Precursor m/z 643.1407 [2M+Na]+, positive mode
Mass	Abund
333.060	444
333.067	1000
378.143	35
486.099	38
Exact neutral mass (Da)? 310.0763. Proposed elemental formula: C12H14F4N2OS. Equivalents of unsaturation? 5. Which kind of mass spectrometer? Bruker timsTOF Pro 2. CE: 20 eV. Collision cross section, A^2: 224.9.
